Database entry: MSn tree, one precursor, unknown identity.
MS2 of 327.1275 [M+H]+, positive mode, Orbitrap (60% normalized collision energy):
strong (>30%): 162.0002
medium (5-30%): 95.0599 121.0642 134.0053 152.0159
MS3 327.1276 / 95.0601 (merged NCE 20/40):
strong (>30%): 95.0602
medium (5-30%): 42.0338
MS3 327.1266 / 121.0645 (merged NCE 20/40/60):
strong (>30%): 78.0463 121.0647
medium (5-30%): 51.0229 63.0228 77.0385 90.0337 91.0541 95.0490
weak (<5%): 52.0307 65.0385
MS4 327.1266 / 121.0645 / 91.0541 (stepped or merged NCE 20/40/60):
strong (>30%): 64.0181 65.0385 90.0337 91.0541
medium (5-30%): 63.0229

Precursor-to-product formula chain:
C17H19N4OS+, minus C12H12N2OS gives C5H7N2+
FORMULA	C17H18N4OS
SMILES	Cn1cc(C2CCCN(C(=O)c3ccc4ncsc4c3)C2)cn1
